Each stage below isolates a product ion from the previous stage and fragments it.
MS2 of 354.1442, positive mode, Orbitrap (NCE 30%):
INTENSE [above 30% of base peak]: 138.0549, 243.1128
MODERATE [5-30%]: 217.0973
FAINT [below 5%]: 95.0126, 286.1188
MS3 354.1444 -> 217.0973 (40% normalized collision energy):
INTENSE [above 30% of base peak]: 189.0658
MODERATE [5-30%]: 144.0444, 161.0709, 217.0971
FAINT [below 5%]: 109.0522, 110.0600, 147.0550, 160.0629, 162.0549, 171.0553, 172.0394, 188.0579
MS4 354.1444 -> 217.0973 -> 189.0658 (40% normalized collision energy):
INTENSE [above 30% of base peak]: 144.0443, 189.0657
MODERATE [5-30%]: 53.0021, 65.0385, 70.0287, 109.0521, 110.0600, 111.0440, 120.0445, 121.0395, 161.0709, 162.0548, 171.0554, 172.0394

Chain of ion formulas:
C19H20N3O4+ -(C7H7NO2)-> C12H13N2O2+ -(C2H4)-> C10H9N2O2+
Question: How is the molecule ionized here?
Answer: [M+H]+
Question: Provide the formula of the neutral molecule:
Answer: C19H19N3O4
Question: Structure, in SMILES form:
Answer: CCOc1ccc(-c2ccc(=O)n(CCNC(=O)c3ccco3)n2)cc1
